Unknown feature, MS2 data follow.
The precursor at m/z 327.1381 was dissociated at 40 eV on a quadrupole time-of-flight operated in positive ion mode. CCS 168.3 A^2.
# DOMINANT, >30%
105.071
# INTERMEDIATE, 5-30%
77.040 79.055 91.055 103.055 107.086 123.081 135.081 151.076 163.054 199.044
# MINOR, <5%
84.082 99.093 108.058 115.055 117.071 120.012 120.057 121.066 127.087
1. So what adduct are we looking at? [M+H]+
2. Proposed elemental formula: C15H22N2O4S
3. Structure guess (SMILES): COc1cc(C)cc(C)c1S(=O)(=O)N1CCCNC(=O)C1C
